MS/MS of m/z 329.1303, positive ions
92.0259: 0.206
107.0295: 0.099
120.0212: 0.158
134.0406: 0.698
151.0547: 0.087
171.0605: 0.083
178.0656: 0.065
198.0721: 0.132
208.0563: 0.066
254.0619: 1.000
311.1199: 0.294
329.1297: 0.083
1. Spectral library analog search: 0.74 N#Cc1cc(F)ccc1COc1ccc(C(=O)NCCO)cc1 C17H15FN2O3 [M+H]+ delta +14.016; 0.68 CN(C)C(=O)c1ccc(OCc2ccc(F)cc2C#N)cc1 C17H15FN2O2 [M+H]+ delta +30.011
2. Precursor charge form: [M+H]+
3. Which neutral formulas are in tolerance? C19H21O3P (+0.6 ppm), C18H17FN2O3 (+2.1 ppm), C9H22FN6O2PS (-5.0 ppm); 59 CHNOPSFCl formulas within 10 ppm
4. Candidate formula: C18H17FN2O3
5. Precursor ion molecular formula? C18H18FN2O3+
6. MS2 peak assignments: 311.1199 C18H16FN2O2+; 254.0619 C15H9FNO2+; 134.0406 C8H5FN+
7. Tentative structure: CC(O)CNC(=O)c1cccc(OCc2ccc(C#N)c(F)c2)c1
8. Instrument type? Bruker timsTOF Pro 2
9. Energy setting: stepped 20/40/60 eV
10. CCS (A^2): 170.6
